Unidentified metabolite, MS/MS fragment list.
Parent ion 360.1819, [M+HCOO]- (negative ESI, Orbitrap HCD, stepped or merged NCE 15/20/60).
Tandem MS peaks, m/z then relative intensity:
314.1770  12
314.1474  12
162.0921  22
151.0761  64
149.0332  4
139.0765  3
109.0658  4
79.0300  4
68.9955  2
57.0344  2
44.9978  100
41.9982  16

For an [M+HCOO]- ion, the uncharged species has mass 360.1819 - 44.9982 = 315.1837 Da.
The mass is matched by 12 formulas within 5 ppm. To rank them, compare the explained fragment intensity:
C19H25NO3 +0.8 ppm, 93%
C12H25N7OS -1.4 ppm, 93%
C16H26FNO4 -2.8 ppm, 93%
C17H27F2NS +1.5 ppm, 91%
C14H26ClN5O +3.5 ppm, 88%
Candidate C19H25NO3 preferred (+0.8 ppm, RDBE 8); candidates such as C12H25N7OS achieve the same coverage only with more heteroatom kinds.
With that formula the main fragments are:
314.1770 C19H24NO3-, loss of formic acid from the adduct (CH2O2)
162.0921 C10H12NO-, loss of C10H14O4
151.0761 C9H11O2-, loss of C11H15NO3
139.0765 C8H11O2-, loss of C12H15NO3
109.0658 C7H9O-, loss of C13H17NO4
41.9982 CNO-, loss of C19H26O4; cyanate
Everything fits CCC(C(=O)NCCC(O)c1cc(C)oc1C)c1ccccc1, a C19H25NO3 molecule.
